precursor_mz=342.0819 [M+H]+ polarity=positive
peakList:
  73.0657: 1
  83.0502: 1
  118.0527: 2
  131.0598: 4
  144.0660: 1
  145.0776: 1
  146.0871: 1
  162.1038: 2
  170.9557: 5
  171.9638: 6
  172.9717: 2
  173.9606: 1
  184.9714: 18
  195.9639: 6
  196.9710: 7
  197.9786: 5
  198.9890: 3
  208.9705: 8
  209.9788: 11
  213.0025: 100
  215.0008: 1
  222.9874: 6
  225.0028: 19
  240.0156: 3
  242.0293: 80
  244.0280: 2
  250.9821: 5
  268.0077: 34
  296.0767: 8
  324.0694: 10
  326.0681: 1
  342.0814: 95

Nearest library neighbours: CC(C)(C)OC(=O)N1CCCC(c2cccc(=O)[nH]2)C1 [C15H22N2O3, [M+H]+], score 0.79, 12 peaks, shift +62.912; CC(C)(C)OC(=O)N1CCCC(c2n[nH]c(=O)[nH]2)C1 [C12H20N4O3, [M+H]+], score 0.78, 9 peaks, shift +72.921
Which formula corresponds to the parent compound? C14H20BrN3O2
Product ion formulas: 268.0077 C10H11BrN3O+; 242.0293 C9H13BrN3+; 225.0028 C9H10BrN2+; 213.0025 C8H10BrN2+; 184.9714 C6H6BrN2+
Structure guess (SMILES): CC(C)C(O)C(=O)N1CCCC(c2ncc(Br)cn2)C1
MS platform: Bruker timsTOF Pro 2
CE: stepped 20/40/60 eV
Collision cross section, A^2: 168.3
